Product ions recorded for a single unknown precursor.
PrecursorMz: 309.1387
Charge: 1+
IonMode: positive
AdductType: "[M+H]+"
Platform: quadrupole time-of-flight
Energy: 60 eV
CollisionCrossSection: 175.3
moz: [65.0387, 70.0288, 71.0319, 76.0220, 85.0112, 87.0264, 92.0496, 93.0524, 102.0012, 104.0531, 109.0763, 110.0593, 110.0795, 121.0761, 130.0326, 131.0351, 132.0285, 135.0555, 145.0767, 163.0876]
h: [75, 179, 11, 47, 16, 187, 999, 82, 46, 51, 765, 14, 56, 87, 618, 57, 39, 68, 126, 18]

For [M+H]+ the neutral molecule weighs 309.1387 - 1.0073 = 308.1314.
Even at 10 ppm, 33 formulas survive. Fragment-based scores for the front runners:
C11H21FN4O3S -1.4 ppm, 87%
C14H20N4O2S +2.4 ppm, 93%
C12H25N2O3PS -3.0 ppm, 87%
C19H17FN2O -3.5 ppm, 65%
C16H18F2N2O2 -7.2 ppm, 65%
C14H20N4O2S (+2.4 ppm, RDBE 7) gives the best fit to the product ions.
Proposed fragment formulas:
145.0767 C9H9N2+, loss of C5H12N2O2S
135.0555 C7H7N2O+, loss of C7H14N2OS
130.0326 C5H8NOS+, loss of C9H13N3O
121.0761 C7H9N2+, loss of C7H12N2O2S
109.0763 C6H9N2+, loss of C8H12N2O2S
104.0531 C4H10NS+, loss of C10H11N3O2
92.0496 C6H6N+, loss of C8H15N3O2S
87.0264 C4H7S+, loss of C10H14N4O2
70.0288 C3H4NO+, loss of C11H17N3OS
Structural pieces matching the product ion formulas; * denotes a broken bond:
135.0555 *C(=O)Nc1ccc(C)cn1
130.0326 *C(=O)N1CCSCC1
109.0763 *Nc1ccc(C)cn1
104.0531 *N1CCSCC1
What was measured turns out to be Cc1ccc(NC(=O)CCNC(=O)N2CCSCC2)nc1, i.e. C14H20N4O2S.
